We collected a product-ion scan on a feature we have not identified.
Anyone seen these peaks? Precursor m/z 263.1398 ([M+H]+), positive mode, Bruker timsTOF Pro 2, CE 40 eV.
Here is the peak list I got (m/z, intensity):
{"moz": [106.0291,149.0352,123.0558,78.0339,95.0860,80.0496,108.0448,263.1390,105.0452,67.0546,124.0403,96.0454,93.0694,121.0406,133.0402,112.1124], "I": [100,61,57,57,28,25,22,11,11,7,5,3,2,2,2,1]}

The [M+H]+ assignment implies a neutral mass of 263.1398 - 1.0073 = 262.1325 Da.
Neutral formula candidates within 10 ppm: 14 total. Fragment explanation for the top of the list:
C7H18N8OS +0.4 ppm, 51%
C14H18N2O3 +3.0 ppm, 97%
C8H19N6O2P +6.9 ppm, 54%
C7H15FN8O2 +8.9 ppm, 51%
Formula C14H18N2O3 matches the most product ion signal (+3.0 ppm, 7 rings plus double bonds).
So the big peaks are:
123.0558 C6H7N2O+, loss of C8H12O2
106.0291 C6H4NO+, loss of C8H15NO2
95.0860 C7H11+, loss of C7H8N2O3
80.0496 C5H6N+, loss of C9H13NO3
78.0339 C5H4N+, loss of C9H15NO3
Rough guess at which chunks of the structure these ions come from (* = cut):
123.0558 *NC(=O)c1cccnc1
106.0291 *C(=O)c1cccnc1
95.0860 *C1CCCCCC1*
80.0496 *c1cccnc1
Structure: O=C(NC1CCCCCC1C(=O)O)c1cccnc1 (C14H18N2O3).
